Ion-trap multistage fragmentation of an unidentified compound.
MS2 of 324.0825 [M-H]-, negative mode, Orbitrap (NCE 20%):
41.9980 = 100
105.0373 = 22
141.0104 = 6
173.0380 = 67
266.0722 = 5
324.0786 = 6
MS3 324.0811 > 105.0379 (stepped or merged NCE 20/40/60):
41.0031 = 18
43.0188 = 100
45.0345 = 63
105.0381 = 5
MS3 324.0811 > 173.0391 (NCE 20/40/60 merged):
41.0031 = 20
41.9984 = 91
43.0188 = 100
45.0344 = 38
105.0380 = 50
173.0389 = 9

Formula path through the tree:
C14H15FN3O3S- -(C10H6FN3O2)-> C4H9OS-
C14H15FN3O3S- -(C8H6FNO)-> C6H9N2O2S-
Formula	C14H16FN3O3S
Smiles	O(CC)CCSc1nnc(CNC(=O)c2ccc(F)cc2)o1
